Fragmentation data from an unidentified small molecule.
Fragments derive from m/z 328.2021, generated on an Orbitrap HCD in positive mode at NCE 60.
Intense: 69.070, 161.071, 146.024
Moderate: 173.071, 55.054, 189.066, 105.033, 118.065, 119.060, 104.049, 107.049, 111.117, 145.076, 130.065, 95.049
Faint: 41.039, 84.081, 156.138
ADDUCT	[M+H]+
NEUTRAL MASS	327.1947
FRAGMENTS	189.066 C10H9N2O2+; 173.071 C10H9N2O+; 161.071 C9H9N2O+; 119.060 C7H7N2+; 118.065 C8H8N+; 107.049 C7H7O+; 69.070 C5H9+; 55.054 C4H7+
FORMULA	C19H25N3O2
RDBE	9
GROUPS	amide, benzene ring
SMILES	CC1(C)CCC(C(=O)NCCc2nnc(-c3ccccc3)o2)CC1
